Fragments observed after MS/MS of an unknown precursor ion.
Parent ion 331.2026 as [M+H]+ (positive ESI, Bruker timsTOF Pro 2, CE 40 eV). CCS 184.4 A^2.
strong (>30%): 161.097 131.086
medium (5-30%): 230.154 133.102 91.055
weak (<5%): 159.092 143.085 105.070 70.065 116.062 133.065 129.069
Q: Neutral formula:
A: C19H26N2O3
Q: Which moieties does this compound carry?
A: amide; benzene ring; pyrrolidine
Q: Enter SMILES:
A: CN(C)C(=O)C1CCCN1C(=O)COc1ccc2c(c1)CCCC2
